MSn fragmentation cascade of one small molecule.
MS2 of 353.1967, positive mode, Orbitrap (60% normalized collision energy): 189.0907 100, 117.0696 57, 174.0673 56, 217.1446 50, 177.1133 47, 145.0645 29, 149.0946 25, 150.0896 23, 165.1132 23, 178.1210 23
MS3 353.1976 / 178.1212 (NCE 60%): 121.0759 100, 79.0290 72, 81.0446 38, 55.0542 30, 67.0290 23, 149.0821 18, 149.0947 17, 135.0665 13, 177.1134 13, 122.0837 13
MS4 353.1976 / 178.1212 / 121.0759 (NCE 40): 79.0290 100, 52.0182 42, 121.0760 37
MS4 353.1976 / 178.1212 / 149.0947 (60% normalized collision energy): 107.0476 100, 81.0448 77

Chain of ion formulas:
C20H25N4O2+, minus C11H11O2 gives C9H14N4+, minus CH3N gives C8H11N3+
{"adduct": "[M+H]+", "formula": "C20H24N4O2", "smiles": "c1nc(N2CCCC2)cc(N2CCCC2c2ccc3c(c2)OCCO3)n1"}
